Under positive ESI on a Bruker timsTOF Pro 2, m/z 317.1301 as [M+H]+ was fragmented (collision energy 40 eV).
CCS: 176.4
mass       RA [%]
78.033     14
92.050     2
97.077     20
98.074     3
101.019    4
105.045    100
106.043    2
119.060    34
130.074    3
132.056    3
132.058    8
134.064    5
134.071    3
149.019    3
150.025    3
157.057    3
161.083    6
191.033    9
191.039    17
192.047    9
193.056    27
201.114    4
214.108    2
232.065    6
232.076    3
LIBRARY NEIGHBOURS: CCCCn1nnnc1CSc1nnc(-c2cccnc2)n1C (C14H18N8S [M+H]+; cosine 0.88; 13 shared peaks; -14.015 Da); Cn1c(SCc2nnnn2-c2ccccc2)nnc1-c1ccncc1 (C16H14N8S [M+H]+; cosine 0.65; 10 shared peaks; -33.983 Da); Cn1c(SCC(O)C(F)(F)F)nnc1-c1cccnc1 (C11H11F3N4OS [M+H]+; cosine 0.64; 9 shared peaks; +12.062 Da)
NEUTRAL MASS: 316.1219
FORMULA: C13H16N8S
SMILES: c1ccncc1-c1nnc(SCc2nnnn2CCC)n1C
